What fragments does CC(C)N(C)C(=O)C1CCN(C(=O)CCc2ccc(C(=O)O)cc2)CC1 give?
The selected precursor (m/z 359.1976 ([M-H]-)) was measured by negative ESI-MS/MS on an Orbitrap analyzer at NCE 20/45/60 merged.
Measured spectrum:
359.197 999 C20H27N2O4-
148.076 481 C9H10NO-
41.998 162 CNO-
216.139 128 C14H18NO-
141.103 107 C7H13N2O-
110.061 80 C6H8NO-
131.050 60 C9H7O-
124.076 50 C7H10NO-
242.118 41 C15H16NO2-
183.150 29 C10H19N2O-
136.112 25 C9H14N-
315.208 24 C19H27N2O2-
139.087 24 C7H11N2O-
174.091 23
93.034 21 C6H5O-
